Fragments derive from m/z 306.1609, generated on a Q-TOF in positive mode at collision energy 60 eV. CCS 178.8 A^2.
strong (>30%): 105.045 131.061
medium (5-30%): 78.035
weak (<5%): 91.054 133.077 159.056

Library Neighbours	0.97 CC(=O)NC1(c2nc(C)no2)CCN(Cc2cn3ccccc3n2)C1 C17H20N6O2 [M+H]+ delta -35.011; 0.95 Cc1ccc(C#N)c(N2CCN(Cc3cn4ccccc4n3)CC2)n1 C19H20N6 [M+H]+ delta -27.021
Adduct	[M+H]+
Formula	C19H19N3O
Fragments	131.061 C8H7N2+
Smiles	O=C(Cc1cn2ccccc2n1)Nc1cccc2c1CCCC2
